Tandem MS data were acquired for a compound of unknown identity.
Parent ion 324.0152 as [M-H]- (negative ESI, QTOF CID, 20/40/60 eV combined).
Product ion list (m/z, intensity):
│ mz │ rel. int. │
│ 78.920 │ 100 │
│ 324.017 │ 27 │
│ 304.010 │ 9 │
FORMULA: C13H13BrFN3O
SMILES: Brc1cc(C(=O)NC(C)(C)CF)cc2nccnc12
